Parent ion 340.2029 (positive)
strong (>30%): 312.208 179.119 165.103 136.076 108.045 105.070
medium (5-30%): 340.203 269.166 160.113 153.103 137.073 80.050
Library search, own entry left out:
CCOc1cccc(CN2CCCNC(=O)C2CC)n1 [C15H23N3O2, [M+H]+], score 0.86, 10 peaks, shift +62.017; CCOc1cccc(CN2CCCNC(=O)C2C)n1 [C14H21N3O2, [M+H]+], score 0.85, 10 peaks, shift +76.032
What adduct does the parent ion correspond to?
[M+H]+
Formula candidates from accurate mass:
C20H25N3O2 (+2.8 ppm), C10H23F2N9O2 (+4.0 ppm), C17H29N3O2S (-7.1 ppm); 29 CHNOPSFCl formulas within 10 ppm
Which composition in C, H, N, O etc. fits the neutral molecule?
C20H25N3O2
SMILES:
CCOc1cccc(CN2CCCNC(=O)C2Cc2ccccc2)n1
Instrument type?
Bruker timsTOF Pro 2
Energy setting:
stepped 20/40/60 eV
CCS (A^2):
177.2
